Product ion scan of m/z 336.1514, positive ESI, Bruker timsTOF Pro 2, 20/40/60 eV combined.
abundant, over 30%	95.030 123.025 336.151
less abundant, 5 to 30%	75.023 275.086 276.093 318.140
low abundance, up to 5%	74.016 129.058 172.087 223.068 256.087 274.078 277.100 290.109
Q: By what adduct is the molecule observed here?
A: [M+H]+
Q: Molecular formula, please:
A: C20H18FN3O
Q: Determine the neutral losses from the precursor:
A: H2O (water) to 318.140
Q: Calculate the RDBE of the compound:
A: 13
Q: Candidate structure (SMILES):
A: O=C(Nc1ccccc1-c1ncc2n1CCCC2)c1ccc(F)cc1
Q: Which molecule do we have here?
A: 4-fluoro-N-(2-{5H,6H,7H,8H-imidazo[1,5-a]pyridin-3-yl}phenyl)benzamide
